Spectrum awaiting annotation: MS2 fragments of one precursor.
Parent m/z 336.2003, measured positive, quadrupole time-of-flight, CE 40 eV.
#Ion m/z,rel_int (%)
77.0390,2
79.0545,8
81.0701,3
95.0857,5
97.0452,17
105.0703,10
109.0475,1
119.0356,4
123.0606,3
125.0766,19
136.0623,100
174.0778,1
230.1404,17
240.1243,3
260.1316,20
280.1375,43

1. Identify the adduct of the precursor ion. [M+H]+
2. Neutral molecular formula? C17H23F2N5
3. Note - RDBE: 8
4. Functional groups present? aniline nitrogen; pyrazole; pyrimidine
5. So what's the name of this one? 1-tert-butyl-N-{1,1-difluorospiro[2.5]octan-6-yl}-1H-pyrazolo[3,4-d]pyrimidin-4-amine
6. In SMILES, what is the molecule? CC(C)(C)n1ncc2c(NC3CCC4(CC3)CC4(F)F)ncnc21
